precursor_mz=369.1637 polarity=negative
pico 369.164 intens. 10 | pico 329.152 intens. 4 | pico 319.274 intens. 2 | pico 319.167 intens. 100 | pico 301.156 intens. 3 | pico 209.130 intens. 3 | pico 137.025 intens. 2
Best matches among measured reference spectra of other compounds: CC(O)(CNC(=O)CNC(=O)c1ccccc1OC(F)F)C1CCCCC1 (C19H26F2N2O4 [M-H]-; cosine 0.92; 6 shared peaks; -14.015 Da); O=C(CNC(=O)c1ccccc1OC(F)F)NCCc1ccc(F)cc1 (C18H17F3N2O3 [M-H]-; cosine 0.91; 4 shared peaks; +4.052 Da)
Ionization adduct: [M-H]-
From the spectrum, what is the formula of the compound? C18H24F2N2O4
Annotate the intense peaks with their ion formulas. 329.152 C18H21N2O4-, 319.167 C17H23N2O4-
Proposed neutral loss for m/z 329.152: F2H2
Compound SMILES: O=C(CNC(=O)c1ccccc1OC(F)F)NCC1(O)CCCCCC1
MS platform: Bruker timsTOF Pro 2
Energy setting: 20 eV
CCS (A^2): 185.3
